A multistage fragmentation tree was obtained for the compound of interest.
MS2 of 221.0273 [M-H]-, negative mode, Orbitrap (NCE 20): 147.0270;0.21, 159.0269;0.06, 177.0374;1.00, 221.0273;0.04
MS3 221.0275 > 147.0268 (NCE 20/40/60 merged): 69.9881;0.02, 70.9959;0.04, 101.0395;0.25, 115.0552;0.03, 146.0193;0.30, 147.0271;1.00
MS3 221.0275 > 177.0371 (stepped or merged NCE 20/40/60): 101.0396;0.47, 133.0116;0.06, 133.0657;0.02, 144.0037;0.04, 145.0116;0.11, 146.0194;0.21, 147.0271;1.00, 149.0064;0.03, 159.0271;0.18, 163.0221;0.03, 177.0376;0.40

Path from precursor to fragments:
C11H9O3S- -(C2H2O3)-> C9H7S-
C11H9O3S- -(CO2)-> C10H9OS-
{"formula": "C11H10O3S", "smiles": "COCc1c(C(=O)O)sc2ccccc12"}
